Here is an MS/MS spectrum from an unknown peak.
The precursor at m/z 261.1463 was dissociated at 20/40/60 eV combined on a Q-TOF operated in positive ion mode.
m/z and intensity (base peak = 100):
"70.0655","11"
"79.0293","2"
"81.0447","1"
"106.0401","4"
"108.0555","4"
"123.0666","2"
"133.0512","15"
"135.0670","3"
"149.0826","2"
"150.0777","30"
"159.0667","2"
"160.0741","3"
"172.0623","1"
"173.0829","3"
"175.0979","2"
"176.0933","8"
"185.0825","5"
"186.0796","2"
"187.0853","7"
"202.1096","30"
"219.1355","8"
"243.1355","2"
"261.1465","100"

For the [M+H]+ case the neutral comes to 261.1463 - 1.0073 = 260.1390 Da.
Candidate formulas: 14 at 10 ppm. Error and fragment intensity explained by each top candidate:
C12H16N6O +1.8 ppm, 100%
C10H21N4O2P -4.6 ppm, 73%
C11H21ClN4O -5.2 ppm, 63%
C11H20N2O5 +6.9 ppm, 86%
Consensus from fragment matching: C12H16N6O (+1.8 ppm error, RDBE 8).
Fragment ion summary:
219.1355 C10H15N6+, loss of ketene (C2H2O)
202.1096 C10H12N5+, loss of C2H5NO
185.0825 C10H9N4+, loss of C2H8N2O
176.0933 C8H10N5+, loss of C4H7NO
150.0777 C6H8N5+, loss of C6H9NO
133.0512 C6H5N4+, loss of C6H12N2O
70.0655 C4H8N+, loss of C8H9N5O
Correct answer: CC(=O)NC1CC(Nc2ncnc3c2ncn3C)C1 with formula C12H16N6O
